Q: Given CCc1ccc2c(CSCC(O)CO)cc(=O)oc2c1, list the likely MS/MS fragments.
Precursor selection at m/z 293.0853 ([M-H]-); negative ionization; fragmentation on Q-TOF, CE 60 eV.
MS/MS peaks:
203.017:14[C11H7O2S-] 185.061:53[C12H9O2-] 175.022:13[C10H7OS-] 162.014:22[C9H6OS-] 157.066:100[C11H9O-] 145.066:36[C10H9O-] 130.042:54[C9H6O-] 129.071:26[C10H9-]
